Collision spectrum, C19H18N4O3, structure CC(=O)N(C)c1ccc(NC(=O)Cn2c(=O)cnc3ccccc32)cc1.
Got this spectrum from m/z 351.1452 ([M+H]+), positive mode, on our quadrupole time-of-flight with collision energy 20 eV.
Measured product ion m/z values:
131.0612 6 C8H7N2+
159.0557 22 C9H7N2O+
165.1024 21 C9H13N2O+
187.0507 100 C10H7N2O2+
351.1460 43 C19H19N4O3+
CCS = 193.9
